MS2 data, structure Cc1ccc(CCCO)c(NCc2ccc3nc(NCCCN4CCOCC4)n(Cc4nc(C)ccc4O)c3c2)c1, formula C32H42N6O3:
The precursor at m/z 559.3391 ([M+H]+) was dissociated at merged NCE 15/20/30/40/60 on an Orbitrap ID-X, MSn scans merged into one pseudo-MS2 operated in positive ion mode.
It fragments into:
INTENSE [> 30 %]: 100.0756 / 128.1068 / 158.0712 / 186.1027 / 222.1027 / 250.0976 / 394.2241
MODERATE [5–30 %]: 122.0599 / 131.0602 / 179.0604 / 187.1105 / 195.0916 / 207.0789 / 220.0871 / 221.0949 / 273.1714
FAINT [≤ 5 %]: 126.0912 / 181.0759 / 193.0760 / 206.0714
